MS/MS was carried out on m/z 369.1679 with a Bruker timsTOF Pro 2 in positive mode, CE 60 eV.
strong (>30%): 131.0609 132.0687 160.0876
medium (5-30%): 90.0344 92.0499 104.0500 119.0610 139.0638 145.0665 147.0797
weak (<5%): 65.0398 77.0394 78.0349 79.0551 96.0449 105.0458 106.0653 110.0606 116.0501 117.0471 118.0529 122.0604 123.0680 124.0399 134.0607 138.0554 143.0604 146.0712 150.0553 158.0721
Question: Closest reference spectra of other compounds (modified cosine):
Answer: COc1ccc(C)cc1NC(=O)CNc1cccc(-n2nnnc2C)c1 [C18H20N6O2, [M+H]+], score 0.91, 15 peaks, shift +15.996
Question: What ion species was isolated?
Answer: [M+H]+
Question: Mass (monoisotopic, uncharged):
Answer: 368.1597
Question: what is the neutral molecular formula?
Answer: C18H20N6O3
Question: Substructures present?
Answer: amide; methoxy; aniline nitrogen; benzene ring
Question: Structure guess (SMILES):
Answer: COc1ccc(OC)c(NC(=O)CNc2cccc(-n3nnnc3C)c2)c1
Question: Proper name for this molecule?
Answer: N-(2,5-dimethoxyphenyl)-2-{[3-(5-methyl-1H-1,2,3,4-tetrazol-1-yl)phenyl]amino}acetamide
